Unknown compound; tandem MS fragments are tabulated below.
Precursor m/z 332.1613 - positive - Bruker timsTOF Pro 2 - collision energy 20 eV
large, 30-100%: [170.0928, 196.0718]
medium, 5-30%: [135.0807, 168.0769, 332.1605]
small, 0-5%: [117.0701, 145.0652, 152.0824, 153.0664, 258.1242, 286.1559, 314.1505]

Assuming [M+H]+, what neutral mass results? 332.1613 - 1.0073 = 331.1540 Da.
Mass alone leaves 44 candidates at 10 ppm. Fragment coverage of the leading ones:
C10H21N9O2S +0.4 ppm, 100%
C17H21N3O4 +2.5 ppm, 100%
C11H22N7O3P +5.6 ppm, 100%
C10H18FN9O3 +7.1 ppm, 100%
C12H19F2N7O2 -8.5 ppm, 100%
Rather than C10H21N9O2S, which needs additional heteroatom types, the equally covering C17H21N3O4 is selected (+2.5 ppm, RDBE 9).
Annotated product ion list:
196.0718 C8H10N3O3+, loss of C9H12O
170.0928 C7H12N3O2+, loss of C10H10O2
168.0769 C7H10N3O2+, loss of C10H12O2
145.0652 C10H9O+, loss of C7H13N3O3
135.0807 C9H11O+, loss of C8H11N3O3
ID: CC(O)(Cc1ccccc1)C(=O)N1CCC(c2n[nH]c(=O)o2)CC1  FORMULA: C17H21N3O4
